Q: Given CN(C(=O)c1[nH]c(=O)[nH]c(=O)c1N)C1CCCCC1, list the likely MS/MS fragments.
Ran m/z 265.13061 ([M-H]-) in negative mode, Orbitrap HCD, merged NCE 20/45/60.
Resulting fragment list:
mass/charge  Intensity
41.99806  26
65.01396  2
81.99291  6
83.02455  3
109.00387  5
140.04591  3
222.12435  9
265.13031  100
